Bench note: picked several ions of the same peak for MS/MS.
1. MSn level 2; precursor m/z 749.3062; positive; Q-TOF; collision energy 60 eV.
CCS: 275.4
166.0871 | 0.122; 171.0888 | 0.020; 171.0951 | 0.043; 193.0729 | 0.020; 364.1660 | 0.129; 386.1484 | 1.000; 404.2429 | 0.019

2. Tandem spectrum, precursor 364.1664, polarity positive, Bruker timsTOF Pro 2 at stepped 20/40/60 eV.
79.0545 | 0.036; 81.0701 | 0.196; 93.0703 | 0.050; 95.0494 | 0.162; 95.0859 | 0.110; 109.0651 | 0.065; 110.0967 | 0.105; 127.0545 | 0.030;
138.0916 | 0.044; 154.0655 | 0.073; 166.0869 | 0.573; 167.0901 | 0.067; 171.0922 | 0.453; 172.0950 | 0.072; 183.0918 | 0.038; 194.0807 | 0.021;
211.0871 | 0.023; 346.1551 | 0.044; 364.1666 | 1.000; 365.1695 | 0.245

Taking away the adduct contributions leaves 363.1585 from 749.3062 as [2M+Na]+; 363.1591 from 364.1664 as [M+H]+.
Formula: C21H21N3O3
Fragments: from the [M+H]+ precursor, 171.0922 C11H11N2+; 166.0869 C9H12NO2+; 95.0859 C7H11+; 95.0494 C6H7O+; 81.0701 C6H9+
Smiles: O=C1C2CCCCC2C(=O)N1CC(=O)Nc1ccc(-c2ccccc2)cn1
